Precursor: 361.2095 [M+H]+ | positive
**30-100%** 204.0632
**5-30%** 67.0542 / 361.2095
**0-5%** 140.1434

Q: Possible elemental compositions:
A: C16H24N8O2 (0.0 ppm), C18H27F3N2O2 (-0.7 ppm), C15H28N4O6 (+3.7 ppm), C13H30F2N4O3S (+4.3 ppm); 18 CHNOPSFCl formulas within 5 ppm
Q: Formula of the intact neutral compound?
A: C18H27F3N2O2
Q: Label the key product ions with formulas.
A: 204.0632 C9H9F3NO+; 67.0542 C5H7+
Q: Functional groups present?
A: amide; alcohol; trifluoromethyl
Q: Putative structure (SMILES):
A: c1(C(=O)NC(CCO)C2CCCCC2)cc(C)n(CC(F)(F)F)c1C
Q: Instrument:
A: Orbitrap ID-X
Q: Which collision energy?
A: stepped or merged NCE 20/30/60
